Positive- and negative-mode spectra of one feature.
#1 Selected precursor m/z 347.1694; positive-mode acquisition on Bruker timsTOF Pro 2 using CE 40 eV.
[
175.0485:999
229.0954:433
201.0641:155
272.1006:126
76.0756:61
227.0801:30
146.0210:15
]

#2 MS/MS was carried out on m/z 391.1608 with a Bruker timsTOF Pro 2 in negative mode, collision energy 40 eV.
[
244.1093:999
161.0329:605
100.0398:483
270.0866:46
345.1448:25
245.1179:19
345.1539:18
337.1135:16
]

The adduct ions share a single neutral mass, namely 346.1621 from 347.1694 as [M+H]+, 346.1626 from 391.1608 as [M+HCOO]-.
{"formula": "C15H21F3N4O2", "fragments": "from the [M+HCOO]- precursor, 270.0866 C12H11F3N3O-, 244.1093 C13H14N3O2-, 161.0329 C6H4F3N2-, 100.0398 C4H6NO2-", "smiles": "FC(F)(F)c1ccc(N2CCC(NC(=O)NC(C)CO)CC2)nc1"}
